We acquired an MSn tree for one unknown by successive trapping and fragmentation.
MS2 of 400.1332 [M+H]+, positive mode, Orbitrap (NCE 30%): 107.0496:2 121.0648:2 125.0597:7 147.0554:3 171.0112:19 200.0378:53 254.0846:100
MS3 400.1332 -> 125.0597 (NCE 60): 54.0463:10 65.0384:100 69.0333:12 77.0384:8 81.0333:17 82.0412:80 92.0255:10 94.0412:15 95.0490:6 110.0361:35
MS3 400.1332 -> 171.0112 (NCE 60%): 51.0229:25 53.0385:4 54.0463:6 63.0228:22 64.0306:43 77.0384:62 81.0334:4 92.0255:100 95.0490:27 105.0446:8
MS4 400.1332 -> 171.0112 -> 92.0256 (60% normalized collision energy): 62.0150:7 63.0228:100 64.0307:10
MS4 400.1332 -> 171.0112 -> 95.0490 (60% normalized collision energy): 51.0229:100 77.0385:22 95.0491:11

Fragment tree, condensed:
C20H22N3O4S+ -(C13H15N3O)-> C7H7O3S+ -(CH3O2S)-> C6H4O+
C20H22N3O4S+ -(C13H15N3O)-> C7H7O3S+ -(CO2S)-> C6H7O+
Formula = C20H21N3O4S
Smiles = COc1cccc(S(=O)(=O)N2CCCC(n3cnc4ccccc4c3=O)C2)c1
